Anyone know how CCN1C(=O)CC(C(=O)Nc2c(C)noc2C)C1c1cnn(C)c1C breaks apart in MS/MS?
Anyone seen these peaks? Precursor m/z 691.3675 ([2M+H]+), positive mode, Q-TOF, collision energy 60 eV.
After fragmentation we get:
+++ (> 30 %): 206.1294 [C11H16N3O+] 234.1244 [C12H16N3O2+] | ++ (5–30 %): 112.0761 [C6H10NO+] 123.0561 [C6H7N2O+] 135.0926 [C8H11N2+] 161.0716 [C9H9N2O+] 163.0876 [C9H11N2O+] 167.0824 [C8H11N2O2+] 190.0983 [C10H12N3O+] 208.1436 [C11H18N3O+] 209.0927 [C10H13N2O3+] 232.1082 [C12H14N3O2+] 250.1192 [C12H16N3O3+] 301.1303 [C15H17N4O3+] | + (≤ 5 %): 133.0769 [C8H9N2+] 149.0715 [C8H9N2O+] 152.1194 [C8H14N3+] 191.0819 [C10H11N2O2+]
CCS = 255.0
